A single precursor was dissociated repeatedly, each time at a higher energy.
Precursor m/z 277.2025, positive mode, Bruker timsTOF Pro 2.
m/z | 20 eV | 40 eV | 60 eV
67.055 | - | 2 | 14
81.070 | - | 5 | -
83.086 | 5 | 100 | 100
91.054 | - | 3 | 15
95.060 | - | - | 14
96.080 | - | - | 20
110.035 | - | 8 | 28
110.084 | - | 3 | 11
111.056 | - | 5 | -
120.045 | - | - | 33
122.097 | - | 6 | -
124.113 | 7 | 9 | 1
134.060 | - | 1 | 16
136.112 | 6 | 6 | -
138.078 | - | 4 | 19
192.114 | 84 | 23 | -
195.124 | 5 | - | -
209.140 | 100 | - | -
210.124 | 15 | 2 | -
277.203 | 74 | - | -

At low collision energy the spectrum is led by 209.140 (C10H17N4O+); at high energy, 83.086 (C6H11+) takes over.
Adduct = [M+H-CH3OH]+
Fragments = 209.140 C10H17N4O+, 192.114 C10H14N3O+, 110.035 C4H4N3O+, 96.080 C6H10N+, 83.086 C6H11+, 67.055 C5H7+
Formula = C16H28N4O2
Smiles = CCC(C)(CNC(=O)c1nnn(CC2CCCC2)c1C)OC
